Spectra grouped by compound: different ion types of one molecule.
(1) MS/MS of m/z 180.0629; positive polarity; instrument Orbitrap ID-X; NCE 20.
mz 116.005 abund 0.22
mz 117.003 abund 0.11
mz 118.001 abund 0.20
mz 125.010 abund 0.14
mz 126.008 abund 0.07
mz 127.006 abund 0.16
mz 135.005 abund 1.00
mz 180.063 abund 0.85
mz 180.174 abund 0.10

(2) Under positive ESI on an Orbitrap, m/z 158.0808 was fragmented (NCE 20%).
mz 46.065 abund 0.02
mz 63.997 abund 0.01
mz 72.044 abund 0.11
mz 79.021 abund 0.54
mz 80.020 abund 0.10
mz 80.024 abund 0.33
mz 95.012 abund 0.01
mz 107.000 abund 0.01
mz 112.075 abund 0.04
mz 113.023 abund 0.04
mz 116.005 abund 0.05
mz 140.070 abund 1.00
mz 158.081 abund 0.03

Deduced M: 157.0737 from 180.0629 as [M+Na]+; 157.0735 from 158.0808 as [M+H]+.
{"formula": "C7H11NO3", "fragments": "from the [M+H]+ precursor, 140.070 C7H10NO2+; 113.023 C5H5O3+; 112.075 C6H10NO+; 72.044 C3H6NO+", "smiles": "CN(C)C(=O)C1CC1C(=O)O"}
